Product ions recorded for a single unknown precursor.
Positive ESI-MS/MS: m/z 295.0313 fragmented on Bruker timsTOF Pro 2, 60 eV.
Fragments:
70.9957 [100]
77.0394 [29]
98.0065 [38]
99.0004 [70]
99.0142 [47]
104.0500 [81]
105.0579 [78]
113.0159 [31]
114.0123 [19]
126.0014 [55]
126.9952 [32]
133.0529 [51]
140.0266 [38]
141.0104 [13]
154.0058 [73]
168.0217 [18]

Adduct [M+H]+ -> M = 295.0313 - 1.0073 = 294.0240 Da
Mass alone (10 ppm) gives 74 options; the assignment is C13H11ClN2O2S, error +3.6 ppm, RDBE 9.
Top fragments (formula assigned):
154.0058 C7H5ClNO+, loss of C6H7NOS
140.0266 C7H7ClN+, loss of C6H5NO2S
126.9952 C6H4ClO+, loss of C7H8N2OS
126.0014 C5H4NOS+, loss of C8H8ClNO
105.0579 C7H7N+, loss of C6H5ClNO2S
104.0500 C7H6N+, loss of C6H6ClNO2S
99.0142 C4H5NS+, loss of C9H7ClNO2
99.0004 C3H3N2S+, loss of C10H9ClO2
98.0065 C4H4NS+, loss of C9H8ClNO2
Substructure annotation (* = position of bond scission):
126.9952 *Oc1c(*)cccc1Cl
126.0014 *C(=O)c1scnc1C
99.0142 *c1scnc1C
98.0065 *c1scnc1C
The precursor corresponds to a C13H11ClN2O2S species with structure Cc1ncsc1C(=O)N1CCOc2c(Cl)cccc21.
